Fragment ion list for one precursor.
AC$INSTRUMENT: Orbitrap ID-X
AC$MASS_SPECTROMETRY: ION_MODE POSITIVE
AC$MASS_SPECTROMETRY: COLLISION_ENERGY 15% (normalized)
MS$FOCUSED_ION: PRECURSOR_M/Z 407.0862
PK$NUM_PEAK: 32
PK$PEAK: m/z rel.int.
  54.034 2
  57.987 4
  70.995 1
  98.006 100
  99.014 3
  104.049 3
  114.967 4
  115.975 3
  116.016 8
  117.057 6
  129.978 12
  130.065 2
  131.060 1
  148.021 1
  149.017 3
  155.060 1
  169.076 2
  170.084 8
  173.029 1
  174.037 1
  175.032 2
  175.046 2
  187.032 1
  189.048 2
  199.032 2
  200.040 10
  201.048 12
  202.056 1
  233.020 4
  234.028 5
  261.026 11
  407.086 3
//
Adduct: [M+H]+
Precursor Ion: C18H15N8S2+
Formula: C18H14N8S2
Rdbe: 16
Groups: thioether, benzene ring, alkyne
Smiles: C(#CCSc1nnn(-c2ccccc2)n1)CSc1nnn(-c2ccccc2)n1
